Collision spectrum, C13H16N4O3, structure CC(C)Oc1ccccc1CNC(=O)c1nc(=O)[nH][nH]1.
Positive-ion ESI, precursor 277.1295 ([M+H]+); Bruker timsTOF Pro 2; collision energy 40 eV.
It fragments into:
m/z=77.0394, I=4 = C6H5+
m/z=79.0532, I=5 = C6H7+
m/z=91.0545, I=5 = C7H7+
m/z=99.0459, I=5
m/z=107.0500, I=100 = C7H7O+
m/z=149.0908, I=8
CCS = 163.6
